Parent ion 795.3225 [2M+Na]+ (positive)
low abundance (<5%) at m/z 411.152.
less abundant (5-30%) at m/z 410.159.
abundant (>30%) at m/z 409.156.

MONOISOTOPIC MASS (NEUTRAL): 386.1664
Which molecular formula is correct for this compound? C21H26N2O3S
Which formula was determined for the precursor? C42H52N4NaO6S2+
Assign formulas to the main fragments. 409.156 C21H26N2NaO3S+
MS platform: Bruker timsTOF Pro 2
Energy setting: stepped 20/40/60 eV
CCS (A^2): 263.0
